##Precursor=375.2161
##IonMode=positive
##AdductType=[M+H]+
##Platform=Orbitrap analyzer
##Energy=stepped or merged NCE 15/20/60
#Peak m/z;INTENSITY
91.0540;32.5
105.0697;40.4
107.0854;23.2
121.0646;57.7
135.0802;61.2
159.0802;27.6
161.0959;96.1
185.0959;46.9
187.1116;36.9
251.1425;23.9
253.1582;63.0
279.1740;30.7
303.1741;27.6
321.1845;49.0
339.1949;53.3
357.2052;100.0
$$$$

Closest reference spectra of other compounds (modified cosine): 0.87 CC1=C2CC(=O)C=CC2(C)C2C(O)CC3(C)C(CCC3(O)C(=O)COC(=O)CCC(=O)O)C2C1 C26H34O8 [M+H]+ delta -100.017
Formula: C22H30O5
What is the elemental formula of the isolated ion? C22H31O5+
Major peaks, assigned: 357.2052 C22H29O4+, 253.1582 C18H21O+, 161.0959 C11H13O+
Known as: methylprednisolone
In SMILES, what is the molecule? CC1CC2C(C(O)CC3(C)C2CCC3(O)C(=O)CO)C2(C)C=CC(=O)C=C12
